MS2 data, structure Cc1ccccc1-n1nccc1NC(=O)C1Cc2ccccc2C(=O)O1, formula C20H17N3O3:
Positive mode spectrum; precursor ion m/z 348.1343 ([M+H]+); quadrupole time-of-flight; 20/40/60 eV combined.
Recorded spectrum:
weak, up to 5% at m/z 103.0546; 120.0817; 130.0657; 132.0690; 133.0290; 147.0926.
medium, 5 to 30% at m/z 91.0548; 119.0507; 128.0503; 131.0498; 133.0764; 157.0770; 174.1033; 200.0827; 302.1290; 320.1392.
strong, over 30% at m/z 348.1346.
